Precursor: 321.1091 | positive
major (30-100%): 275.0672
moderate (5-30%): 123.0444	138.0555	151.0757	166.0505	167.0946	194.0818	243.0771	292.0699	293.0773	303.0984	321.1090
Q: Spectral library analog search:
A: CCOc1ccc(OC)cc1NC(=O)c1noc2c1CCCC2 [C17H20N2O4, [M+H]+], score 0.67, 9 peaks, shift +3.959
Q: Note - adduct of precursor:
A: [M+H]+
Q: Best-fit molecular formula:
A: C15H16N2O6
Q: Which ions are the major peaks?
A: 303.0984 C15H15N2O5+; 293.0773 C13H13N2O6+; 292.0699 C13H12N2O6+; 275.0672 C13H11N2O5+; 243.0771 C13H11N2O3+; 166.0505 C8H8NO3+; 151.0757 C9H11O2+; 123.0444 C7H7O2+
Q: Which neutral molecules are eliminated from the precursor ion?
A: H2O (water) to 303.0984, C2H4 (ethylene) to 293.0773, C2H6O (ethanol) to 275.0672
Q: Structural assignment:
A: CCOc1ccc(OC)cc1NC(=O)c1cc(C(=O)OC)on1
Q: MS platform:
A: Bruker timsTOF Pro 2
Q: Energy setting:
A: 20 eV
